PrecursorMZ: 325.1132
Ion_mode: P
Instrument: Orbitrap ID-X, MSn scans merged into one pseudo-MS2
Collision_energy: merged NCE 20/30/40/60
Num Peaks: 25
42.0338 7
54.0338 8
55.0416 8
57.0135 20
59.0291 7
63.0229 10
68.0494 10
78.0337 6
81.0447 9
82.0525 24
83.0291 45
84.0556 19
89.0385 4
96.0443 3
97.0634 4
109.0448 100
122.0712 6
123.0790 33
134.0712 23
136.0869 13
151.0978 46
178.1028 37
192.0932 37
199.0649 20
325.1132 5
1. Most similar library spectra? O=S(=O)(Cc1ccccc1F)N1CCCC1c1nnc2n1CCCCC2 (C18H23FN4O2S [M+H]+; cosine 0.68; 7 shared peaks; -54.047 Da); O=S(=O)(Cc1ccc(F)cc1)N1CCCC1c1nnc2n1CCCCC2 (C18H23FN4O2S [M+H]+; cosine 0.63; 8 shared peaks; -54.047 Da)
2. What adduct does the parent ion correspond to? [M+H]+
3. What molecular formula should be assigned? C14H17FN4O2S
4. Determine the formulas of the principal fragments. 199.0649 C7H11N4OS+, 151.0978 C7H11N4+, 136.0869 C7H10N3+, 134.0712 C7H8N3+, 123.0790 C6H9N3+, 109.0448 C7H6F+, 84.0556 C3H6N3+, 68.0494 C4H6N+
5. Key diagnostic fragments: 109.0448 = fluorobenzyl
6. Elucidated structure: Cc1nc(C2CCCN2S(=O)(=O)Cc2cccc(F)c2)n[nH]1
7. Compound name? 3-{1-[(3-FLUOROPHENYL)METHANESULFONYL]PYRROLIDIN-2-YL}-5-METHYL-4H-1,2,4-TRIAZOLE
